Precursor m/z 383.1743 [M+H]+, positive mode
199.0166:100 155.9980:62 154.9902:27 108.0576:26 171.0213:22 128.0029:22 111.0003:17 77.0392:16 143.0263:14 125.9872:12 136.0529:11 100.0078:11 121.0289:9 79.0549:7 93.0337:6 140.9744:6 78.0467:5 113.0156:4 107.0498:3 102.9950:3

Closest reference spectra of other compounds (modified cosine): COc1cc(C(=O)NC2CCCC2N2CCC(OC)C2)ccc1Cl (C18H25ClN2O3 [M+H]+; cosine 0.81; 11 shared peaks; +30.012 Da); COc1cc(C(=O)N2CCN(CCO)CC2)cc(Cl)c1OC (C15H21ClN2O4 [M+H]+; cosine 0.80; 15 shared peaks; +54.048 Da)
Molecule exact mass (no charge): 382.1659
Which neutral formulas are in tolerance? C20H23ClN6 (-0.7 ppm), C19H27ClN2O4 (+2.8 ppm), C17H24ClFN6O (-3.6 ppm); 89 CHNOPSFCl formulas within 10 ppm
Formula: C19H27ClN2O4
Hallmark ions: 77.0392 = phenyl
Equivalents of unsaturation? 7
In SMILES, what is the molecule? COc1cc(C(=O)N2CCC(CN3CCOCC3)CC2)cc(Cl)c1OC
MS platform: Bruker timsTOF Pro 2
Which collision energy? 60 eV
CCS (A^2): 188.7
